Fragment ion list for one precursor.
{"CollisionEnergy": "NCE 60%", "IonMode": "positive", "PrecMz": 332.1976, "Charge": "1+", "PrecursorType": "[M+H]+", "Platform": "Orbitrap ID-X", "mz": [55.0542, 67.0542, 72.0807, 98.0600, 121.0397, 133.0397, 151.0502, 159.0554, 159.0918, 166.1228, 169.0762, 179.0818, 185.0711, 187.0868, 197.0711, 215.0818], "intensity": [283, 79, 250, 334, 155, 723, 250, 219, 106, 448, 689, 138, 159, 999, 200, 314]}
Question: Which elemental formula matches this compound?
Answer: C18H25N3O3
Question: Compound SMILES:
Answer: C1CN(c2ncccc2C(=O)OCC)CCC1C(=O)N1CCCC1
